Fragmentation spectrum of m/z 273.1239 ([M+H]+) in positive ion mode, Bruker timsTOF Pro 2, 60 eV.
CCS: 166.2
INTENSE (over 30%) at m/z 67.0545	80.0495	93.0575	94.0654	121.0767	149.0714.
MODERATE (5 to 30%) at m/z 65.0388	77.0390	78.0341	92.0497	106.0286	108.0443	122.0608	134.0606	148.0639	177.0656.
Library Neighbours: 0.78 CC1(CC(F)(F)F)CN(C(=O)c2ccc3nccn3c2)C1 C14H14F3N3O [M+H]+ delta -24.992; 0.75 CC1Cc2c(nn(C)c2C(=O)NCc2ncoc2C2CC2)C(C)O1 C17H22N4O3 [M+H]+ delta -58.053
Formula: C15H16N2O3
Rdbe: 9
Smiles: CN1C(=O)COc2cc(NC(=O)C3CC=CC3)ccc21
Name: N-(4-methyl-3-oxo-3,4-dihydro-2H-1,4-benzoxazin-7-yl)cyclopent-3-ene-1-carboxamide
